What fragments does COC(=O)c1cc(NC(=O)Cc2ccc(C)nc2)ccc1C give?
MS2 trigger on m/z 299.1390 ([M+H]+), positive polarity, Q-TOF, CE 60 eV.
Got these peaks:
strong (>30%): 106.065 [C7H8N+] 107.073 [C7H9N+]
medium (5-30%): 77.039 [C6H5+] 79.054 92.050 [C6H6N+] 134.060 [C8H8NO+]
weak (<5%): 78.034 [C5H4N+] 80.050 [C5H6N+] 91.042 [C6H5N+] 195.094
Collision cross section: 169.2
